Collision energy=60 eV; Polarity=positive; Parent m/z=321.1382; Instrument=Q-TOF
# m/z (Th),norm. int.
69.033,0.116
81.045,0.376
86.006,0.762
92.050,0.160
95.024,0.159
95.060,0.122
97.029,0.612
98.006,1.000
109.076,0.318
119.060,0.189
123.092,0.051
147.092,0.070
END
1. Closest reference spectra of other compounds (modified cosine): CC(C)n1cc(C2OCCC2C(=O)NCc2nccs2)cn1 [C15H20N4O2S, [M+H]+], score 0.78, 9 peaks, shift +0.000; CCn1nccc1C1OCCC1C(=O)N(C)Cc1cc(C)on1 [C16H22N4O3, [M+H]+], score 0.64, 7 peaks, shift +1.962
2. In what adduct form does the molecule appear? [M+H]+
3. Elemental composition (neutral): C15H20N4O2S
4. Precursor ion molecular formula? C15H21N4O2S+
5. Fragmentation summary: 98.006 C4H4NS+, 97.029 C5H5O2+, 86.006 C3H4NS+
6. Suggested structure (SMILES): CCn1cc(C2OCCC2C(=O)N(C)Cc2nccs2)cn1
